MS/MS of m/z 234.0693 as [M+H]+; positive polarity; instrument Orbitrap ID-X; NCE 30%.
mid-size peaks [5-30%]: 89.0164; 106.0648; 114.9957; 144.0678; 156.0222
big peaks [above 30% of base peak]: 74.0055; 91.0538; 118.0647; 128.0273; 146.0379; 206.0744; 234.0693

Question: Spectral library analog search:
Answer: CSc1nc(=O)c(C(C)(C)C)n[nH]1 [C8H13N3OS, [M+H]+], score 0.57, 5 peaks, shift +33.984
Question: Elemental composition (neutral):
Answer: C11H11N3OS
Question: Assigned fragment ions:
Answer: 206.0744 C10H12N3S+; 128.0273 C4H6N3S+; 91.0538 C7H7+
Question: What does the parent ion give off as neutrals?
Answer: CO (carbon monoxide) to 206.0744
Question: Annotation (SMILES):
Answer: c1(SC)nc(=O)c(Cc2ccccc2)n[nH]1
Question: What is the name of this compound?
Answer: 6-Benzyl-3-(methylsulfanyl)-1,2,4-triazin-5(2H)-one
